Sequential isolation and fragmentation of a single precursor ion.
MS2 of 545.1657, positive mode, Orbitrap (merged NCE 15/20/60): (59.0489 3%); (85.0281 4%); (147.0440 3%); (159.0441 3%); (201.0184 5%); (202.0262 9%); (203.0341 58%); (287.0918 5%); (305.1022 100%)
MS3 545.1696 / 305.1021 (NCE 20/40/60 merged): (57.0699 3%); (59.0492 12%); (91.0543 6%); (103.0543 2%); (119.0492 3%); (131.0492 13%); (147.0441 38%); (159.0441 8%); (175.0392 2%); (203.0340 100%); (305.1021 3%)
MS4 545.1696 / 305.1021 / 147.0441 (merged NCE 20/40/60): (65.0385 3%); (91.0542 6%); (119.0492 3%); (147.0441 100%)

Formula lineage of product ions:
C27H29O12+, minus C11H12O6 gives C16H17O6+, minus C7H10O4 gives C9H7O2+
Adduct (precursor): [M+H-2H2O]+. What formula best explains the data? C27H32O14. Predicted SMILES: c1(OC2OC(COC3OC(C)C(O)C(O)C3O)C(O)C(O)C2O)cc(O)c2c(c1)OC(c1ccc(O)cc1)CC2=O. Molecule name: Naringenin-7-O-rutinoside.
